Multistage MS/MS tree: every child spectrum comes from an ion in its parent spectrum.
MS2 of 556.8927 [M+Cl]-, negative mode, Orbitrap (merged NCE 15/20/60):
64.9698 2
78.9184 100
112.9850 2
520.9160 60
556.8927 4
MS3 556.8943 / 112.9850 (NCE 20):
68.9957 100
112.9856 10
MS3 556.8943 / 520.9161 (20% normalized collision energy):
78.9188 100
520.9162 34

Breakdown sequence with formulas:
C20H16Br2ClN2O3S-, minus ClH gives C20H15Br2N2O3S-
What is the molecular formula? C20H16Br2N2O3S. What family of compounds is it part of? Anilides. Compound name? RS-1. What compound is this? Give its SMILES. O=C(Nc1ccc(Br)cc1)c1ccc(Br)c(S(=O)(=O)NCc2ccccc2)c1.
